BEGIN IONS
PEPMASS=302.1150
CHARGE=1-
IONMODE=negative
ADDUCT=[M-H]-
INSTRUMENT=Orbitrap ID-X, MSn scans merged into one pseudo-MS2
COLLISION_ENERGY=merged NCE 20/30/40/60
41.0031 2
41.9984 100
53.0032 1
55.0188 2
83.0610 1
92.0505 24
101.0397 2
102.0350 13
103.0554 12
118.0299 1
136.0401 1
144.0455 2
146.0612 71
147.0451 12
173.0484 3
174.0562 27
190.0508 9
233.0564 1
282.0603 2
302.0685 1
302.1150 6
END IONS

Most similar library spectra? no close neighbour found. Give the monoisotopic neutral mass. 303.1219. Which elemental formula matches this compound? C15H17N3O4. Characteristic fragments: 41.9984 = cyanate. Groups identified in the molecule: carboxylic acid; amide; benzene ring. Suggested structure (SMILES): CC(C)c1noc(CCC(=O)Nc2ccc(C(=O)O)cc2)n1.
